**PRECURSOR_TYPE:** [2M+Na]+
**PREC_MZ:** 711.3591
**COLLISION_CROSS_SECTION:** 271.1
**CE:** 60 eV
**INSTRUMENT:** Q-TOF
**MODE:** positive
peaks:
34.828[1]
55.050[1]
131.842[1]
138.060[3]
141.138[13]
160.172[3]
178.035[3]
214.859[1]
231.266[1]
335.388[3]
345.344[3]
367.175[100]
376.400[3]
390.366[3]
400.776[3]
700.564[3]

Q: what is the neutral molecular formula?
C18H24N4O3
Putative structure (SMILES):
N(CCNC(=O)Cc1c(C)nn(C)c1C)C(=O)c1cccc(OC)c1
